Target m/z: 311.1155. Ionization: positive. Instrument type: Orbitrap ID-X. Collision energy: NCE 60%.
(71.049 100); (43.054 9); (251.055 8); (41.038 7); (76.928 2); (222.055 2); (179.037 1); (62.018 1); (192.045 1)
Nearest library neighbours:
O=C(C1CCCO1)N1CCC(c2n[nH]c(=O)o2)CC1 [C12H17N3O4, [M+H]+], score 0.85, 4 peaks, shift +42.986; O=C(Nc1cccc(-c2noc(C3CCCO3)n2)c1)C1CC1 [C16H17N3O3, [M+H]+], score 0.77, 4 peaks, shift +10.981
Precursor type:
[M+H]+
Molecular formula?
C15H19ClN2O3
Annotated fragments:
71.049 C4H7O+, 43.054 C3H7+, 41.038 C3H5+
Contained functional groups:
amide; aniline nitrogen; benzene ring; morpholine; aryl chloride
Molecular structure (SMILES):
O=C(Nc1ccc(Cl)cc1N1CCOCC1)C1CCCO1
